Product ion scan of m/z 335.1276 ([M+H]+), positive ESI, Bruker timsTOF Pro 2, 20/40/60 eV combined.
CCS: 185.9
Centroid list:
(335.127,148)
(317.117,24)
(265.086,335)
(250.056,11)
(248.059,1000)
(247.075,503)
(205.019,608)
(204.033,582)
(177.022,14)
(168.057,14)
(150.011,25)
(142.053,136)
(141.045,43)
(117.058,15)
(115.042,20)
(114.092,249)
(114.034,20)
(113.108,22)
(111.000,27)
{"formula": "C16H19ClN4O2", "rdbe": "9", "smiles": "CC(C)C(=O)NCCNC(=O)c1ccn(-c2cccc(Cl)c2)n1", "name": "N-(2-{[1-(3-chlorophenyl)-1H-pyrazol-3-yl]formamido}ethyl)-2-methylpropanamide"}
